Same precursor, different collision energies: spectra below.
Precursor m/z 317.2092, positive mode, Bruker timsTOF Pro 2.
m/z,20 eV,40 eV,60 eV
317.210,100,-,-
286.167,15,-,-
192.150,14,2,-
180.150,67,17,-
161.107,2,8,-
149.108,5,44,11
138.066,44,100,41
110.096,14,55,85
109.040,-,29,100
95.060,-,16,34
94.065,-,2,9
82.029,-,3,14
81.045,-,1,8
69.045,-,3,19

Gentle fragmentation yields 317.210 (C16H25N6O+) as the main ion, while stronger fragmentation makes 109.040 (C5H5N2O+) the main ion.
Precursor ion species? [M+H]+. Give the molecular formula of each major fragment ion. 286.167 C15H20N5O+, 192.150 C11H18N3+, 180.150 C10H18N3+, 149.108 C9H13N2+, 138.066 C6H8N3O+, 110.096 C7H12N+, 109.040 C5H5N2O+, 95.060 C5H7N2+. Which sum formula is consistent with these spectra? C16H24N6O. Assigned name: 4-methoxy-N-{[(2R,3S)-1-methyl-2-(1-methyl-1H-pyrazol-5-yl)piperidin-3-yl]methyl}pyrimidin-2-amine. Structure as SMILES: COc1ccnc(NCC2CCCN(C)C2c2ccnn2C)n1.
